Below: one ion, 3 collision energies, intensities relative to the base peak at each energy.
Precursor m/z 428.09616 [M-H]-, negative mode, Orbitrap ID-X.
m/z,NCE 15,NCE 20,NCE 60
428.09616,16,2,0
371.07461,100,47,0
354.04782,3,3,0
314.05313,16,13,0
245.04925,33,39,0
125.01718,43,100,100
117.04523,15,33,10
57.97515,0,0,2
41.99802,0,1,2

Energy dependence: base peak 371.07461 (C16H15N6OS2-) at low CE -> 125.01718 (C5H5N2S-) at high CE.
formula: C18H19N7O2S2
smiles: N(C(=O)CSc1nnc(CSc2ccc(C)nn2)n1-c1ccccc1)C(=O)NC
